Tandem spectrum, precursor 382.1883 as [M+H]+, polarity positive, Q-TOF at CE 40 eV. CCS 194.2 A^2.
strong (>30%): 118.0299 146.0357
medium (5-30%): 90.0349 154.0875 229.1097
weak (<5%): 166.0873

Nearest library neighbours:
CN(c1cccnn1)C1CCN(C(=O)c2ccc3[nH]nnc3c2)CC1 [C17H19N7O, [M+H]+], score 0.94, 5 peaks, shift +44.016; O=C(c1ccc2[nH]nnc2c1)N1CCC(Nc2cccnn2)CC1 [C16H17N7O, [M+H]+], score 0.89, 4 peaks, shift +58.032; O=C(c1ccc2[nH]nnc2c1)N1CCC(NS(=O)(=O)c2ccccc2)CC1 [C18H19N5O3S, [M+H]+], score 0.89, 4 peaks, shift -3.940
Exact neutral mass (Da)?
381.1801
Identify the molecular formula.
C20H23N5O3
Q: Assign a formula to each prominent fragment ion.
229.1097 C12H13N4O+, 154.0875 C8H12NO2+, 146.0357 C7H4N3O+, 118.0299 C7H4NO+, 90.0349 C6H4N+
Which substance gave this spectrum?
1-(1H-1,2,3-benzotriazole-5-carbonyl)-N-(3,5-dimethoxyphenyl)piperidin-4-amine
Propose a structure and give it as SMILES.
COc1cc(NC2CCN(C(=O)c3ccc4[nH]nnc4c3)CC2)cc(OC)c1
